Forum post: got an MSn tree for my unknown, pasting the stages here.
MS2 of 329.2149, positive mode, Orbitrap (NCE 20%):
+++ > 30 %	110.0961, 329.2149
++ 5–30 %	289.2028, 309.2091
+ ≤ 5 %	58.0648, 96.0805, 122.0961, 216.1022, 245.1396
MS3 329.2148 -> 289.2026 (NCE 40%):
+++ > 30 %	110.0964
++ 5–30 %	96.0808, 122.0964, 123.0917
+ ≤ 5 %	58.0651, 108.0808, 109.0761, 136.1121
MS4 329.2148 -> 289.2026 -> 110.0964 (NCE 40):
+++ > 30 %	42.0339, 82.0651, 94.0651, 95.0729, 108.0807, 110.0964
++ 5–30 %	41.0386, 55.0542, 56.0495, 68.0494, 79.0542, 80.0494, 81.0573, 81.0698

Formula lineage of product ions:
C16H27F2N4O+ -(F2H2)-> C16H25N4O+ -(C9H13N3O)-> C7H12N+
{"adduct": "[M+H]+", "formula": "C16H26F2N4O", "smiles": "Cc1nn(C(F)F)c(C)c1CC(=O)NCCC1CCN(C)CC1"}
